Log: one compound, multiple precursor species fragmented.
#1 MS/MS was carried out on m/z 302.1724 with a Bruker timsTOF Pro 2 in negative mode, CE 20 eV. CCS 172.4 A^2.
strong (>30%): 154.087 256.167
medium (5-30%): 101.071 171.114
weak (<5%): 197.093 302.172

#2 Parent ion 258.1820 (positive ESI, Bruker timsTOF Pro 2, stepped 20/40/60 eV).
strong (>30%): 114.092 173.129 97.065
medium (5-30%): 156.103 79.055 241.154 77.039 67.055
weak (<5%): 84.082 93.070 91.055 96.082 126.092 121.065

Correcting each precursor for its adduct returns 257.1742 from 302.1724 as [M+HCOO]-; 257.1747 from 258.1820 as [M+H]+.
formula: C12H23N3O3
fragments: from the [M+HCOO]- precursor, 256.167 C12H22N3O3-; 197.093 C9H13N2O3-; 171.114 C8H15N2O2-; 154.087 C8H12NO2-; 101.071 C4H9N2O-
smiles: CC(C)NC(=O)NC(CC(N)=O)C1CCOCC1
name: 3-(oxan-4-yl)-3-{[(propan-2-yl)carbamoyl]amino}propanamide
